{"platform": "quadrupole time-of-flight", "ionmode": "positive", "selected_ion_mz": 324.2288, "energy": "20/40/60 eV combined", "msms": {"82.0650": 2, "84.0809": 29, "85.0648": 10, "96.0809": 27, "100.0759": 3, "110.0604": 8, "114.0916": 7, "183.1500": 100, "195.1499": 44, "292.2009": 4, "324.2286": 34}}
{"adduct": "[M+H]+", "precursor_ion": "C17H30N3O3+", "fragments": "292.2009 C16H26N3O2+; 195.1499 C11H19N2O+; 183.1500 C10H19N2O+; 114.0916 C6H12NO+; 110.0604 C6H8NO+; 96.0809 C6H10N+; 85.0648 C5H9O+; 84.0809 C5H10N+", "neutral_losses": "CH4O (methanol) to 292.2009", "diagnostic_ions": "84.0809 = tetrahydropyridinium (piperidine type)", "formula": "C17H29N3O3", "smiles": "COC1(C(=O)N2CCCC(N3CCCCC3=O)C2)CCNCC1"}
